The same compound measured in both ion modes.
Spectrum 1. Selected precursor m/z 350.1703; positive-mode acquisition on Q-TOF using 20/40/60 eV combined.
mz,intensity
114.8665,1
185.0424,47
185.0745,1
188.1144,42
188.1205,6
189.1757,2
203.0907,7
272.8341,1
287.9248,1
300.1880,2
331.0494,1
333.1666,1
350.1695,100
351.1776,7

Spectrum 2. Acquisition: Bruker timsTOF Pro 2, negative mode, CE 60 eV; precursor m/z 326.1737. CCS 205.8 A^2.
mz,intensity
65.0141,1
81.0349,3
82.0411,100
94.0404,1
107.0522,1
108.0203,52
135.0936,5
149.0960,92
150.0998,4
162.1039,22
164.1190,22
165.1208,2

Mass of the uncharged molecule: 327.1811 from 350.1703 as [M+Na]+; 327.1810 from 326.1737 as [M-H]-.
{"formula": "C16H21N7O", "fragments": "from the [M-H]- precursor, 164.1190 C9H14N3-, 162.1039 C9H12N3-, 135.0936 C8H11N2-, 108.0203 C4H2N3O-, 82.0411 C3H4N3-", "smiles": "Cn1nc(C2CCCC2)cc1NC(=O)Nc1ccn(CCC#N)n1"}
